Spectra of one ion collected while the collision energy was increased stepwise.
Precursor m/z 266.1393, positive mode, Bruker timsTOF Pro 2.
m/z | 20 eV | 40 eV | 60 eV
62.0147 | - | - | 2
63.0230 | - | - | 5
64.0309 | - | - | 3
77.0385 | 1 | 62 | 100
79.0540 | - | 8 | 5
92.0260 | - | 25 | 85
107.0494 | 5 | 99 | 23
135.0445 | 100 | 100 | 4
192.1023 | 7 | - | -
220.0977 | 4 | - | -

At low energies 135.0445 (C8H7O2+) dominates the spectrum; 77.0385 (C6H5+) does so at high energies.
adduct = [M+H]+
fragments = 135.0445 C8H7O2+, 107.0494 C7H7O+, 92.0260 C6H4O+, 77.0385 C6H5+
formula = C14H19NO4
smiles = CCOC(=O)C(C)N(C)C(=O)c1cccc(OC)c1
